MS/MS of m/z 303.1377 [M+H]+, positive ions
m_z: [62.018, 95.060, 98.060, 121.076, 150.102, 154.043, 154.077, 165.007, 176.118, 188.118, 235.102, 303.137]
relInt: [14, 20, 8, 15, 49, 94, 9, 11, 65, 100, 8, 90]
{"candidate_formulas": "C11H24F2N2OS2 (+2.0 ppm), C12H24ClFO5 (+2.6 ppm), C14H18N6S (-3.1 ppm), C14H15FN6O (+4.3 ppm); 21 CHNOPSFCl formulas within 5 ppm", "formula": "C14H18N6S", "fragments": "154.043 C6H8N3S+, 150.102 C8H12N3+, 121.076 C7H9N2+, 95.060 C5H7N2+", "groups": "piperazine; pyrimidine", "smiles": "Cc1ccnc(N2CCN(c3nnc(C4CC4)s3)CC2)n1", "instrument": "Orbitrap ID-X", "collision_energy": "NCE 30"}
